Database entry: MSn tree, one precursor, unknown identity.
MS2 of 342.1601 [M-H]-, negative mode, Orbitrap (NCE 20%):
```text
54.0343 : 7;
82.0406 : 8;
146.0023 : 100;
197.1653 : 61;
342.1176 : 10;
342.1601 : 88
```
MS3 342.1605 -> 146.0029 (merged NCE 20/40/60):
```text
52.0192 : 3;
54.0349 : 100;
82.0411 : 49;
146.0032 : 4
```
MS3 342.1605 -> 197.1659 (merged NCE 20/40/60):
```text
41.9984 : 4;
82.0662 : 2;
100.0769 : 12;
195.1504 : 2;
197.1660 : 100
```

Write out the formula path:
C14H24N5O3S- -(C11H20N2O)-> C3H4N3O2S-
C14H24N5O3S- -(C3H3N3O2S)-> C11H21N2O-
FORMULA: C14H25N5O3S
SMILES: n1ncc(S(=O)(=O)N2CCCC(CNC(=O)C(C)(C)C)C2)n1C
